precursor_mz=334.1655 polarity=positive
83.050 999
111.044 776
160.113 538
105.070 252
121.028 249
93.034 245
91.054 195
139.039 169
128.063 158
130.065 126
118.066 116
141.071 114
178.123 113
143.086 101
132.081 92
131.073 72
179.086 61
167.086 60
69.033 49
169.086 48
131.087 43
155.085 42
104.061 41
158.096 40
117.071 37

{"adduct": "[M+H]+", "neutral_mass": "333.1576", "formula": "C18H23NO5", "diagnostic_ions": "91.054 = benzyl/tropylium", "groups": "amide, alcohol, benzene ring, morpholine", "smiles": "CC1CN(C(=O)C2=CC(O)C(O)C(O)C2)CC(c2ccccc2)O1", "instrument": "Bruker timsTOF Pro 2", "collision_energy": "40 eV", "ccs": "183.4"}
